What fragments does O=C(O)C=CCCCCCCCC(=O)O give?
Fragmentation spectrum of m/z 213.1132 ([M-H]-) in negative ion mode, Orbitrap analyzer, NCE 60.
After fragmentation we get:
- HIGH (> 30 %): 43.0186 [C2H3O-]	57.0344 [C3H5O-]	69.0342 [C4H5O-]	95.0499 [C6H7O-]	97.0656 [C6H9O-]
